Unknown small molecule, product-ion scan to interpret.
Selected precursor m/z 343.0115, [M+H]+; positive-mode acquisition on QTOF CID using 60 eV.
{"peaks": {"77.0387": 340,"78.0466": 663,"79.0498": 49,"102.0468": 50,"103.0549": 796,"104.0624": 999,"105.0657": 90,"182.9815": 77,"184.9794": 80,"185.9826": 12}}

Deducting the [M+H]+ adduct from the precursor gives 343.0115 - 1.0073 = 342.0042 Da.
Allowing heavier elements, C13H15BrN2O2S fits at +1.4 ppm (RDBE 7).
Explaining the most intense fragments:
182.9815 C8H8Br+, loss of C5H8N2O2S
104.0624 C8H8+, loss of C5H8BrN2O2S
103.0549 C8H7+, loss of C5H9BrN2O2S
102.0468 C8H6+, loss of C5H10BrN2O2S
77.0387 C6H5+, loss of C7H11BrN2O2S; phenyl
Annotation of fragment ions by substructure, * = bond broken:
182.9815 *c1cc(C)c(Br)cc1C
104.0624 *c1cc(C)c(*)cc1C
103.0549 *c1cc(C)c(*)cc1C
102.0468 *c1cc(C)c(*)cc1C
The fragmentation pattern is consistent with Cc1cc(C)n(S(=O)(=O)c2cc(C)c(Br)cc2C)n1, formula C13H15BrN2O2S.
